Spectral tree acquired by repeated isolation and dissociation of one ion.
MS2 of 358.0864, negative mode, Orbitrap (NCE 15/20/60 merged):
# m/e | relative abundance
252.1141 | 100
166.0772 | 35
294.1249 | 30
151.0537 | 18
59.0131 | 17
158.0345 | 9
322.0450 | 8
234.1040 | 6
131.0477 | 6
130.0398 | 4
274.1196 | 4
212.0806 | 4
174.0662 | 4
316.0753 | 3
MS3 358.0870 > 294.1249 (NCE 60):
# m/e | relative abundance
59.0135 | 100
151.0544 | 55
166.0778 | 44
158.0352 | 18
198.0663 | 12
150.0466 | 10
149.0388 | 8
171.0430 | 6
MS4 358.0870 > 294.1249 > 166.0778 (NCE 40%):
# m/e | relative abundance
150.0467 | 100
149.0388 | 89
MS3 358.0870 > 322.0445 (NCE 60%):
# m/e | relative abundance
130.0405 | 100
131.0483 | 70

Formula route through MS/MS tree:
C14H17FN3O5S- -(O2S)-> C14H17FN3O3- -(C6H8O3)-> C8H9FN3-
C14H17FN3O5S- -(H6NO)-> C14H11FN2O4S-
Adduct: [M-H]-
Formula: C14H18FN3O5S
Smiles: CC(=O)OC(C)(C)C(=O)Nc1cc2c(cc1F)N(C)S(=O)(=O)N2C
